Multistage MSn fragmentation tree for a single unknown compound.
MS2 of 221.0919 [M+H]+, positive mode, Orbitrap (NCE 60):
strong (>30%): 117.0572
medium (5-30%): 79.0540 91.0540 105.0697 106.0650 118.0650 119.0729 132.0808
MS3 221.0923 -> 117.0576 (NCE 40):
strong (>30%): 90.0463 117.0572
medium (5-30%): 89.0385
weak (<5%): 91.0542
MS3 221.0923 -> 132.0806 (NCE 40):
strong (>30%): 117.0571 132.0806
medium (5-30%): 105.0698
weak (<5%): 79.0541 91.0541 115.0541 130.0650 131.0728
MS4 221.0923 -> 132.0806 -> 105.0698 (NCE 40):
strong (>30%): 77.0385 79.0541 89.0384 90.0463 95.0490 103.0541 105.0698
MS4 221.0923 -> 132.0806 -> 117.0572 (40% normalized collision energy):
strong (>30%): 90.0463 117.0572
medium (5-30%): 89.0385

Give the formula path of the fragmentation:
C11H13N2O3+ -(C3H6NO3)-> C8H7N+
C11H13N2O3+ -(C2H3NO3)-> C9H10N+ -(CHN)-> C8H9+
C11H13N2O3+ -(C2H3NO3)-> C9H10N+ -(CH3)-> C8H7N+
FORMULA	C11H12N2O3
SMILES	Cc1c(C(=O)O)cccc1N1CCNC1=O
